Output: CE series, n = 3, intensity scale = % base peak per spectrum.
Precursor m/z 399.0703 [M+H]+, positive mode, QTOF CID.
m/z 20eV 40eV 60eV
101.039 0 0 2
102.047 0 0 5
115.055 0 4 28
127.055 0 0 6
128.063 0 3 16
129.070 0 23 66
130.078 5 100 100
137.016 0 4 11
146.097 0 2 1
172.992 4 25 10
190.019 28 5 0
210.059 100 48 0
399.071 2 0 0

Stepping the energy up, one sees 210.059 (C10H12NO2S+) lose its lead to 130.078 (C10H10+).
{"fragments": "210.059 C10H12NO2S+; 190.019 C8H10Cl2N+; 172.992 C8H7Cl2+; 137.016 C8H6Cl+; 130.078 C10H10+; 129.070 C10H9+; 128.063 C10H8+; 115.055 C9H7+", "formula": "C18H20Cl2N2O2S", "smiles": "NS(=O)(=O)c1ccc2c(c1)C(NCCc1cc(Cl)cc(Cl)c1)CCC2", "name": "8-{[2-(3,5-dichlorophenyl)ethyl]amino}-5,6,7,8-tetrahydronaphthalene-2-sulfonamide"}
